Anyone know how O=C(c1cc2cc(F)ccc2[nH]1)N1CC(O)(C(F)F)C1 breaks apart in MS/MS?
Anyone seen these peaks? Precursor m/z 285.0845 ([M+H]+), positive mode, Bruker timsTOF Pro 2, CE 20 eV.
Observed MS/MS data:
Peak m/z: 100.0195, 124.0572, 150.0365, 162.0355, 285.0851
int: 0.125, 0.023, 1.000, 0.584, 0.575
label: C4H3FNO+, C4H8F2NO+, C5H6F2NO2+, C9H5FNO+, C13H12F3N2O2+
Collision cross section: 161.7
